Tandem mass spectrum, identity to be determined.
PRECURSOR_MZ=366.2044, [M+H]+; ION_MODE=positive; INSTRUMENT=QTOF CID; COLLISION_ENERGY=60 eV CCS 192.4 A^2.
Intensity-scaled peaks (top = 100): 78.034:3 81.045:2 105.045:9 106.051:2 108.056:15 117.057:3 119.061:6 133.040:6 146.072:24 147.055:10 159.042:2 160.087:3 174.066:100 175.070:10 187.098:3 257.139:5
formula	C19H23N7O
smiles	Cc1cc2ncc(C(=O)N3CCCC3Cn3cc(C4CC4)nn3)c(C)n2n1
